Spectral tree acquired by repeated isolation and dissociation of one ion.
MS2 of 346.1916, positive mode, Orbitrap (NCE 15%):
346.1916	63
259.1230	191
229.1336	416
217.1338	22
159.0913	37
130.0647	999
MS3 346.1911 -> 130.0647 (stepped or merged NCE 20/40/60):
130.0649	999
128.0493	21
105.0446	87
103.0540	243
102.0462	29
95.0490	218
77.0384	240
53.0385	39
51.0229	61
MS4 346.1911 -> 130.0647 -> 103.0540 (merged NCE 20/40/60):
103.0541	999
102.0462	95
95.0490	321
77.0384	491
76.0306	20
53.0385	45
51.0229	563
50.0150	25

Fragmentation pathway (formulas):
C22H24N3O+ -(C13H16N2O)-> C9H8N+ -(CHN)-> C8H7+
Adduct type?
[M+H]+
Empirical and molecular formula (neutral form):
C22H23N3O
Can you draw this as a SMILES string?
CCCC(=O)N(Cc1cccc2[nH]ccc12)Cc1cccc2[nH]ccc12
